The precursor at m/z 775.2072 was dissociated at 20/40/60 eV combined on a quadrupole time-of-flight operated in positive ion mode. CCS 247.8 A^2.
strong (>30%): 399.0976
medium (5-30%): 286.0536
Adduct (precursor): [2M+Na]+
Monoisotopic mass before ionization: 376.1093
Suggest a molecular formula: C18H20N2O5S
RDBE: 10
